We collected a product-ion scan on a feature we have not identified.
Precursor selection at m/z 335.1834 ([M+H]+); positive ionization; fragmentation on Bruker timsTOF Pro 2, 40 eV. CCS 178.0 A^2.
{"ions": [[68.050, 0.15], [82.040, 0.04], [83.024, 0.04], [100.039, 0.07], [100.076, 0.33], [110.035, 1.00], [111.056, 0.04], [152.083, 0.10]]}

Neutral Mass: 334.1753
Precursor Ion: C15H23N6O3+
Fragments: 152.083 C7H10N3O+, 110.035 C4H4N3O+, 100.076 C5H10NO+, 100.039 C4H6NO2+, 68.050 C4H6N+
Formula: C15H22N6O3
Rdbe: 8
Groups: methoxy, urea, pyrrolidine, pyrazole
Smiles: COC1CC(c2nc(C)no2)N(C(=O)Nc2ccnn2C(C)C)C1
